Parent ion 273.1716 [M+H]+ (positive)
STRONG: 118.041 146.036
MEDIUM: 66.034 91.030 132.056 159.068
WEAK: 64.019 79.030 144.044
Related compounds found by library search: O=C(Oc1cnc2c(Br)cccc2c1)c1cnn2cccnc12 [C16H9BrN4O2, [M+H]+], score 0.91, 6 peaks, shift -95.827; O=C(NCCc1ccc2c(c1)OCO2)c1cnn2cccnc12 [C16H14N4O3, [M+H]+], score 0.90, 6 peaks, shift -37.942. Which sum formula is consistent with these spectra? C15H20N4O. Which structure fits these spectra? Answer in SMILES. CC1CCCCC1N(C)C(=O)c1cn2cccnc2n1. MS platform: Bruker timsTOF Pro 2. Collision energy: 60 eV. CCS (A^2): 166.6.
